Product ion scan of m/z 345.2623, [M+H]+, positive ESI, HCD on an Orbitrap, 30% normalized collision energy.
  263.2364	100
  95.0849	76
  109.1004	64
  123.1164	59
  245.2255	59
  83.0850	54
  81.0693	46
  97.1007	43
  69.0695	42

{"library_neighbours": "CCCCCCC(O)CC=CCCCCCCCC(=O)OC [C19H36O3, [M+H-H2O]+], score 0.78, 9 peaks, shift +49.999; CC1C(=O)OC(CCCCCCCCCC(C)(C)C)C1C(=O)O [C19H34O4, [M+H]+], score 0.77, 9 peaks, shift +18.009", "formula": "C19H36O5", "fragments": "263.2364 C18H31O+; 109.1004 C8H13+; 95.0849 C7H11+", "smiles": "CC(C)(CCCCCC(O)CCCCCC(C)(C)C(=O)O)C(=O)O", "name": "bempedoic acid"}
